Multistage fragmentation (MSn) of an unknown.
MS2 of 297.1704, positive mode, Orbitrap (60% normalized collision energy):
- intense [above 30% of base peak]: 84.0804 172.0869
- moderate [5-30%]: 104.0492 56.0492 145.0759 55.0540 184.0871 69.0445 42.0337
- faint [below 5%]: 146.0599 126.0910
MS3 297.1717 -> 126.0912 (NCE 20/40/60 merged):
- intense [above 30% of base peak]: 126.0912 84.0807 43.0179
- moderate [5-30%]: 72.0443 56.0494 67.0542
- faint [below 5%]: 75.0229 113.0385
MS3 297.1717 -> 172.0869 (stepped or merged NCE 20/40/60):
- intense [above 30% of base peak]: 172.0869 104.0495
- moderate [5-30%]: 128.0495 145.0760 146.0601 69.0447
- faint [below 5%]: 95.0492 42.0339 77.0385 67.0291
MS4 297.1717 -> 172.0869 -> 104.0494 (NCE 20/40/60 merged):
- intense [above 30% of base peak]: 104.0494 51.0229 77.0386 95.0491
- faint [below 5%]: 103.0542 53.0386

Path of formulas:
C17H21N4O+ -(C10H9N3)-> C7H12NO+
C17H21N4O+ -(C7H11NO)-> C10H10N3+
{"adduct": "[M+H]+", "formula": "C17H20N4O", "smiles": "CC(=O)N1CCC(Nc2cc(-c3ccccc3)ncn2)CC1", "name": "1-{4-[(6-phenylpyrimidin-4-yl)amino]piperidin-1-yl}ethan-1-one"}
